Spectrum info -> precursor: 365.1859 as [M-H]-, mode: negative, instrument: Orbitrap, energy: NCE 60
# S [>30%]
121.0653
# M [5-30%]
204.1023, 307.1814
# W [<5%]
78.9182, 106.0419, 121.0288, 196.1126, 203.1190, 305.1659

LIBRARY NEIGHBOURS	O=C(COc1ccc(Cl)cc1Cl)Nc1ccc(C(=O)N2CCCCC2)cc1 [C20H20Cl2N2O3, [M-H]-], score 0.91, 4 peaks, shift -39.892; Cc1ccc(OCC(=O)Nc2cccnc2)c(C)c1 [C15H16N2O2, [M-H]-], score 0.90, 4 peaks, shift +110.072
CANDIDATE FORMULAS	C17H35ClN2S2 (+0.4 ppm), C18H30F3O2P (-1.0 ppm), C19H30ClF3O (-1.5 ppm), C22H26N2O3 (-3.2 ppm), C19H36Cl2S (+4.6 ppm); 25 CHNOPSFCl formulas within 5 ppm
FORMULA	C22H26N2O3
PRECURSOR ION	C22H25N2O3-
FRAGMENTS	307.1814 C20H23N2O-, 305.1659 C20H21N2O-, 121.0653 C8H9O-
SMILES	CCc1cccc(OCC(=O)Nc2cccc(C(=O)N3CCCCC3)c2)c1
